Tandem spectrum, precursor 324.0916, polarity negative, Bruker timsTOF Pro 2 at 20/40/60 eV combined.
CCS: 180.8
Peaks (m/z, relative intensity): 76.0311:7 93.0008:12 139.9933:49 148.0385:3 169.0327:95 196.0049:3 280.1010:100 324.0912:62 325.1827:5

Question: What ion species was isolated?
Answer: [M-H]-
Question: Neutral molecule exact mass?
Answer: 325.0984
Question: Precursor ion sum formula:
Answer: C15H18NO5S-
Question: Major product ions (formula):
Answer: 280.1010 C14H18NO3S-, 169.0327 C8H9O2S-, 139.9933 C6H4O2S-, 93.0008 C2H5O2S-, 76.0311 C6H4-
Question: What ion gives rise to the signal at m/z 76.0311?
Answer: C6H4-
Question: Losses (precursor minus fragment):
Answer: CO2 (carbon dioxide) to 280.1010
Question: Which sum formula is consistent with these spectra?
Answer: C15H19NO5S
Question: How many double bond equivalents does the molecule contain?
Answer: 7
Question: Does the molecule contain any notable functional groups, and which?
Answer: carboxylic acid; amide; benzene ring; piperidine
Question: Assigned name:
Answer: 1-[4-(ethanesulfonyl)benzoyl]piperidine-3-carboxylic acid
Question: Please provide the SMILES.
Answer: O=C(O)C1CCCN(C(=O)c2ccc(S(=O)(=O)CC)cc2)C1
